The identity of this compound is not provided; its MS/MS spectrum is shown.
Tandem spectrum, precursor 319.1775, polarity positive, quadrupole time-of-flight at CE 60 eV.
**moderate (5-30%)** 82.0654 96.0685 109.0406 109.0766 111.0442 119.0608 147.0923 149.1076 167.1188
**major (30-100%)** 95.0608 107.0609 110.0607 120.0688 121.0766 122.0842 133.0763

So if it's [M+H]+, the molecule itself is 319.1775 - 1.0073 = 318.1702 Da.
Exam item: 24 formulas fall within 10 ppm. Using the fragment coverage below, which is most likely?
C9H22N10OS +1.1 ppm, 96%
C16H22N4O3 +3.2 ppm, 100%
C10H23N8O2P +6.5 ppm, 100%
C9H19FN10O2 +8.1 ppm, 100%
C21H22N2O -9.4 ppm, 96%
Parsimony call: C16H22N4O3 (+3.2 ppm, RDBE 8) beats C10H23N8O2P, which covers the fragments equally but needs more heteroatom kinds.
Peak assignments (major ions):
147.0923 C9H11N2+, loss of C7H12N2O3
133.0763 C8H9N2+, loss of C8H14N2O3
122.0842 C7H10N2+, loss of C9H13N2O3
121.0766 C7H9N2+, loss of C9H14N2O3
120.0688 C7H8N2+, loss of C9H15N2O3
110.0607 C6H8NO+, loss of C10H15N3O2
107.0609 C6H7N2+, loss of C10H16N2O3
95.0608 C5H7N2+, loss of C11H16N2O3
82.0654 C5H8N+, loss of C11H15N3O3
Structural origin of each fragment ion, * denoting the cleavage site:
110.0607 *Cc1cnc(CC)o1
95.0608 *C(*)c1nccn1C
Note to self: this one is CCc1ncc(CNC(=O)C2CCCOC2c2nccn2C)o1, C16H22N4O3.
